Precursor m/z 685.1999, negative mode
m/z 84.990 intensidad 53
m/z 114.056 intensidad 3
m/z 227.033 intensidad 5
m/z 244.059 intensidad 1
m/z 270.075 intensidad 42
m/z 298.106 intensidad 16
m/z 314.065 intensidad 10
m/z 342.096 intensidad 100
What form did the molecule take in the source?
[2M-H]-
Formula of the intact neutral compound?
C16H16F3NO4
Which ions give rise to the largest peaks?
342.096 C16H15F3NO4-, 314.065 C14H11F3NO4-, 298.106 C15H15F3NO2-, 270.075 C13H11F3NO2-, 227.033 C11H6F3O2-, 114.056 C5H8NO2-, 84.990 CF3O-
Report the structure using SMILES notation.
O=C(NC1(C(=O)O)CCC1)C1CC1c1ccccc1OC(F)(F)F
Instrument:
Bruker timsTOF Pro 2
Energy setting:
60 eV
CCS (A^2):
255.0
